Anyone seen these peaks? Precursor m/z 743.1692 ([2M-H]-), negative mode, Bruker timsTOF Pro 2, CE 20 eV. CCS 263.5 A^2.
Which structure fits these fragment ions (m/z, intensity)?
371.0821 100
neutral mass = 372.0892
formula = C17H16N4O4S
fragments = 371.0821 C17H15N4O4S-
